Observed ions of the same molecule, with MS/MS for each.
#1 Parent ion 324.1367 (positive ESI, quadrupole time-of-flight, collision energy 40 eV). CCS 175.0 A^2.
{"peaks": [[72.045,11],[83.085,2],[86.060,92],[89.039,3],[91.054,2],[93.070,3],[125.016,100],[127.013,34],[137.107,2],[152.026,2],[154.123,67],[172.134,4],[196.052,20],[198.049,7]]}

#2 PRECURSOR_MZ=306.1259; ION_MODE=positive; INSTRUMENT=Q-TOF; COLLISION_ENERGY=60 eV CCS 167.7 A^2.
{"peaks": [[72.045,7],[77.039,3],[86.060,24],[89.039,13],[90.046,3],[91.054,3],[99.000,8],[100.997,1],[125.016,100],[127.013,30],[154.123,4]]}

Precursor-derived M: 323.1294 from 324.1367 as [M+H]+; 323.1292 from 306.1259 as [M+H-H2O]+.
- Which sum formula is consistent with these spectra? C17H22ClNO3
- Major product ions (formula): from the [M+H]+ precursor, 196.052 C10H11ClNO+, 154.123 C9H16NO+, 125.016 C7H6Cl+, 86.060 C4H8NO+, 72.045 C3H6NO+
- Propose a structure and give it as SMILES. O=C(Cc1cccc(Cl)c1)N1CCOCC1C1CCCC1O
